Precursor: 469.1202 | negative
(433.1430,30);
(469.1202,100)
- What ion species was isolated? [M+Cl]-
- neutral_monoisotopic_mass: 434.1521
- What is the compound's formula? C21H24ClFN4O3
- Interpreted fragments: 433.1430 C21H23ClFN4O3-
- How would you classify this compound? N-phenylureas
- Best-matching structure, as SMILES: CC1CN(Cc2ccc(F)cc2)CCN1C(=O)COc1ccc(Cl)cc1NC(N)=O
- MS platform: Orbitrap ID-X
- Energy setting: NCE 15%
